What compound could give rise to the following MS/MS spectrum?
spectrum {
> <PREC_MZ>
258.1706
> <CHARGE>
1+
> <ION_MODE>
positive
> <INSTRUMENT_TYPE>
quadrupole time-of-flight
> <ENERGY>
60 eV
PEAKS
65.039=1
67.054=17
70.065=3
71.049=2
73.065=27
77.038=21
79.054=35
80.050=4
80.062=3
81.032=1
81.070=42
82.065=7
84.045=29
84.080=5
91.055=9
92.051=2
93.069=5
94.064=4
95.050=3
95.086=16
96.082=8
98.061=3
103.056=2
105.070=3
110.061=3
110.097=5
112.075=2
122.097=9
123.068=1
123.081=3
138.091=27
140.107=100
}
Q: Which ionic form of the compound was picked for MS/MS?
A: [M+H]+
Q: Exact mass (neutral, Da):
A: 257.1627
Q: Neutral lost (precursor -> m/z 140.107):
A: C5H10O3
Q: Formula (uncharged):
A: C13H23NO4
Q: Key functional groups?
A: carboxylic acid; amide; methoxy; piperidine
Q: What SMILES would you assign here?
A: CCC(OC)C(=O)N1CCCCC1CCC(=O)O
